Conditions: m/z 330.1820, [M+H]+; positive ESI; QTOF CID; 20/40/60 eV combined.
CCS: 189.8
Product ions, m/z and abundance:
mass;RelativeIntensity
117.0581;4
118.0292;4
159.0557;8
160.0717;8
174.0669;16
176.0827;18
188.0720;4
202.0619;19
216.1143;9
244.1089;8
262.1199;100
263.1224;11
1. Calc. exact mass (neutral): 329.1739
2. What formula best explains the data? C18H23N3O3
3. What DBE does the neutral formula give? 9
4. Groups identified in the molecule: amide, benzene ring
5. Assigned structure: C(CC)(OC1CCCC1)C(=O)Nc1cccc(-c2nnc(C)o2)c1
6. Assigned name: 2-(cyclopentyloxy)-N-[3-(5-methyl-1,3,4-oxadiazol-2-yl)phenyl]butanamide
